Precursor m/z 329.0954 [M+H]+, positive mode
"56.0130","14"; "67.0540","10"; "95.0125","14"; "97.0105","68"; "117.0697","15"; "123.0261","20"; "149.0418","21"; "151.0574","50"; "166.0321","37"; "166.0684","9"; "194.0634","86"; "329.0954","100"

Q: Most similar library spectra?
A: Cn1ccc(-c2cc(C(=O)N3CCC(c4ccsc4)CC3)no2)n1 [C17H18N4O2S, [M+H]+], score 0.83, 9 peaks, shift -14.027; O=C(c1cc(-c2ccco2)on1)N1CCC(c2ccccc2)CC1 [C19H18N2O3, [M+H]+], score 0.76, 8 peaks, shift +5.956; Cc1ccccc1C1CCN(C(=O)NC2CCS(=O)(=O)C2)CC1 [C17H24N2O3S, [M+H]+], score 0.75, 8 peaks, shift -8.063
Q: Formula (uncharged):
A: C17H16N2O3S
Q: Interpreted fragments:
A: 194.0634 C10H12NOS+; 166.0321 C8H8NOS+; 151.0574 C9H11S+; 149.0418 C9H9S+; 123.0261 C7H7S+; 97.0105 C5H5S+; 67.0540 C5H7+; 56.0130 C2H2NO+
Q: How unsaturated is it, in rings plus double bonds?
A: 11
Q: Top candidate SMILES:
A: O=C(c1cc(-c2ccco2)on1)N1CCC(c2cccs2)CC1
Q: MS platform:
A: Orbitrap ID-X, MSn scans merged into one pseudo-MS2
Q: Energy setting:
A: stepped or merged NCE 20/30/40/60
